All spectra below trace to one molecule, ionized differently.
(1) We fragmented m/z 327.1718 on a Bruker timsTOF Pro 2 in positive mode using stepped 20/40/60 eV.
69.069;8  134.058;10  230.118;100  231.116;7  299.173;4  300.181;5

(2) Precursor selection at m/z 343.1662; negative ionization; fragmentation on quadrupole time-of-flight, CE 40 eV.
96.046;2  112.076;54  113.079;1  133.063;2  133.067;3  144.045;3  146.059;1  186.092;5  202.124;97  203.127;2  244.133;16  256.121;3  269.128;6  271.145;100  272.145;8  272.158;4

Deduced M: 344.1751 from 327.1718 as [M+H-H2O]+; 344.1735 from 343.1662 as [M-H]-.
Neutral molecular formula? C19H24N2O4. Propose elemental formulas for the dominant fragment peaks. from the [M+H-H2O]+ precursor, 299.173 C18H23N2O2+; 230.118 C14H16NO2+; 134.058 C8H8NO+; 69.069 C5H9+. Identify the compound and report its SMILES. O=C(NC1(C(=O)O)CCC1)c1ccc(CNC(=O)C2CCCC2)cc1.
